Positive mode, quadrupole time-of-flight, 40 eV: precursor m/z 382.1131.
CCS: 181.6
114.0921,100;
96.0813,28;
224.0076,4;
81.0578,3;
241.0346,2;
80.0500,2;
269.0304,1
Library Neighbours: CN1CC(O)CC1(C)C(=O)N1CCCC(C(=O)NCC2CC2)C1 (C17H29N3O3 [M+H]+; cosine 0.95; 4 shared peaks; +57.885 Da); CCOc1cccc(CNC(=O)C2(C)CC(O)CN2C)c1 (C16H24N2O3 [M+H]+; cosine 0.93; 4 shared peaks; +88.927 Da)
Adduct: [M+H]+
Formula: C17H24BrN3O2
Fragments: 224.0076 C10H11BrN+, 114.0921 C6H12NO+, 96.0813 C6H10N+
Smiles: CN1CC(O)CC1(C)C(=O)NC1CCN(c2ccccc2Br)C1
